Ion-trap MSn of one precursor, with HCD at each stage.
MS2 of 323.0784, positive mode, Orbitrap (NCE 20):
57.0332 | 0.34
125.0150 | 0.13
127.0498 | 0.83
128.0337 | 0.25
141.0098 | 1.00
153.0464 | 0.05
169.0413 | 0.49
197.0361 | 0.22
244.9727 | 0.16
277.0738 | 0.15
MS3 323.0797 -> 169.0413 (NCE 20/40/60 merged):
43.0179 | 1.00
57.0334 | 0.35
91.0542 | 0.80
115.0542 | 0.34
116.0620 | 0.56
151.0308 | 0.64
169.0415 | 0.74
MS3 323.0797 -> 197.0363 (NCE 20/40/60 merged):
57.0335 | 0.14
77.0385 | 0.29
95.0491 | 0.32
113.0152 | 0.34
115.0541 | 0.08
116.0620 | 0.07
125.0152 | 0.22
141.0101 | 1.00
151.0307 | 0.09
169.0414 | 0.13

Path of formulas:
C15H16ClN2O4+ -(C6H6N2O3)-> C9H10ClO+
C15H16ClN2O4+ -(C5H6N2O2)-> C10H10ClO2+
ADDUCT	[M+H]+
FORMULA	C15H15ClN2O4
SMILES	C(=O)(NC(CC)(C(=O)O)c1ccc(Cl)cc1)c1ncoc1C
